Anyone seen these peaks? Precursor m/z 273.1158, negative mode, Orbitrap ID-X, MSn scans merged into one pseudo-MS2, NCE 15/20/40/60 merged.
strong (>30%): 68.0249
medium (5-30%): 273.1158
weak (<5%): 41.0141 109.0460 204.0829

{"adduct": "[M-H]-", "candidate_formulas": "C14H15FN4O (+0.3 ppm), C10H20F2O6 (+1.0 ppm), C11H16F2N4O2 (-3.9 ppm); 8 CHNOPSFCl formulas within 5 ppm", "formula": "C14H15FN4O", "precursor_ion": "C14H14FN4O-", "fragments": "204.0829 C12H11FNO-, 68.0249 C2H2N3-", "smiles": "Cc1cc(C(=O)NC2CC(n3cncn3)C2)ccc1F"}
